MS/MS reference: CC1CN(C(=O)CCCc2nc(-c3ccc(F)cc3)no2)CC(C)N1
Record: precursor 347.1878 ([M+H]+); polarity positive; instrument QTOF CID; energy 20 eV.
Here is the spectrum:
115.1236(14)
183.1497(10)
191.0625(8)
205.0774(9)
211.1448(46)
233.0727(35)
347.1883(100)
